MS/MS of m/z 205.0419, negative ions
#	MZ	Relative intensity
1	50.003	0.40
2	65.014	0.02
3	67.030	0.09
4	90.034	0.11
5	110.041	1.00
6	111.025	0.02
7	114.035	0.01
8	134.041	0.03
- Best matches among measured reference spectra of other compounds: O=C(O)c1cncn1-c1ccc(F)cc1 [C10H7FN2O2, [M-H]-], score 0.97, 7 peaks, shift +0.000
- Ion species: [M-H]-
- Which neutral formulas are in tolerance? C10H7FN2O2 (+0.1 ppm), C11H11O2P (-2.4 ppm), C12H11ClO (-3.2 ppm); 6 CHNOPSFCl formulas within 5 ppm
- What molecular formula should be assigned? C10H7FN2O2
- Assign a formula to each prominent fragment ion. 67.030 C3H3N2-; 50.003 C3N-
- Structure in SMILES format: c1c(F)ccc(-n2ccnc2)c1C(=O)O
- Instrument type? Orbitrap ID-X
- Which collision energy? NCE 60
